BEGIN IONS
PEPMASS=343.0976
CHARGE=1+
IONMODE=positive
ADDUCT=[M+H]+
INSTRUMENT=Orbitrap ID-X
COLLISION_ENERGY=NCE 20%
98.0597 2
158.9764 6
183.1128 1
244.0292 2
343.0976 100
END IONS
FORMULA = C16H20Cl2N2O2
SMILES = C(=O)(C1CN(Cc2ccc(Cl)cc2Cl)CCO1)N1CCCC1
